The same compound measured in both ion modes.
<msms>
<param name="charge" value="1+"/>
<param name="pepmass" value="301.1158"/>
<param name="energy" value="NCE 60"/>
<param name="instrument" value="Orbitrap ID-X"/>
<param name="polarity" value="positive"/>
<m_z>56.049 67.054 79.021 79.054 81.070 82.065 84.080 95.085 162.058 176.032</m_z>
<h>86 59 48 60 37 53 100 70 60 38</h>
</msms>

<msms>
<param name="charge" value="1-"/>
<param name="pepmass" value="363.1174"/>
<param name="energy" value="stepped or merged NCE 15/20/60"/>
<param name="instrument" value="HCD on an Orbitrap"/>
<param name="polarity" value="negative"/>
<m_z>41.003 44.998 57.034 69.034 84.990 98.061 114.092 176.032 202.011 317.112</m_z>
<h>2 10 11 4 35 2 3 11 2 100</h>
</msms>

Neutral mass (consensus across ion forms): 318.1191 from 301.1158 as [M+H-H2O]+; 318.1192 from 363.1174 as [M+HCOO]-
1. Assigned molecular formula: C14H17F3N2O3
2. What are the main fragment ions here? from the [M+HCOO]- precursor, 317.112 C14H16F3N2O3-; 84.990 CF3O-; 69.034 C4H5O-; 57.034 C3H5O-
3. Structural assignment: CC1(O)CCN(C(=O)Nc2ccc(OC(F)(F)F)cc2)CC1
